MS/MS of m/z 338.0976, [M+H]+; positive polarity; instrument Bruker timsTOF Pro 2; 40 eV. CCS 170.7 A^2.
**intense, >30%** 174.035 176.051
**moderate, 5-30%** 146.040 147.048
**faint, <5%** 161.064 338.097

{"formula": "C15H16FN3O3S", "fragments": "176.051 C10H7FNO+; 174.035 C10H5FNO+; 146.040 C9H5FN+", "name": "[1-(5-fluoroisoquinoline-8-carbonyl)pyrrolidin-3-yl]methanesulfonamide", "smiles": "NS(=O)(=O)CC1CCN(C(=O)c2ccc(F)c3ccncc23)C1"}
